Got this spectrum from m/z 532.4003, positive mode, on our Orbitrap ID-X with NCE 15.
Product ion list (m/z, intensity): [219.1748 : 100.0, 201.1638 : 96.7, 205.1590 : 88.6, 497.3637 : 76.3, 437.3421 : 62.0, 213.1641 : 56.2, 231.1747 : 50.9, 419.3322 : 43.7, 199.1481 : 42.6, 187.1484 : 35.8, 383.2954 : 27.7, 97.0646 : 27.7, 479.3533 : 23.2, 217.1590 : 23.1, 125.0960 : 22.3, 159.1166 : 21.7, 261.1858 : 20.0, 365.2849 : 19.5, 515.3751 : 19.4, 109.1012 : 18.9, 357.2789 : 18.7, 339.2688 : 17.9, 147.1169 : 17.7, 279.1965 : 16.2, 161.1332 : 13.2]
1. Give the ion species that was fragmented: [M+NH4]+
2. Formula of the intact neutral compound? C32H50O5
3. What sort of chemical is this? Prenol lipids / Triterpenoids
4. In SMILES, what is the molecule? O=C(C)OC(CC(C)C1=C2CC(O)C3C4(C)CCC(=O)C(C)(C)C4CCC3(C)C2(C)CC1)C1OC1(C)C
5. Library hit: Alisol B 23-acetate
6. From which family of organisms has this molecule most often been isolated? Alismataceae
